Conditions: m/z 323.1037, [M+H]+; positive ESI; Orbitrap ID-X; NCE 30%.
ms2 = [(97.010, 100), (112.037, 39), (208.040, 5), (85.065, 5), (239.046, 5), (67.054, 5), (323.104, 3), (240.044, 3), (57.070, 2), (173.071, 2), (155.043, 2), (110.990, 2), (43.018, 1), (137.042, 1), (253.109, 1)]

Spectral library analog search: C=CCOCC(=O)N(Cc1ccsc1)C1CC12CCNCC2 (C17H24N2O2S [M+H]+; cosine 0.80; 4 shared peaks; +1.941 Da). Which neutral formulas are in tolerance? C13H17F3N2O2S (+0.4 ppm), C19H10N6 (-0.8 ppm), C21H13F3 (-1.6 ppm), C8H21ClFN4O4P (-2.7 ppm); 31 CHNOPSFCl formulas within 5 ppm. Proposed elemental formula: C13H17F3N2O2S. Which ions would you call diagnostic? 57.070 = butyl cation. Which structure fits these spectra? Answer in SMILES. O=C(NC1CCOCC1)N(Cc1ccsc1)CC(F)(F)F.
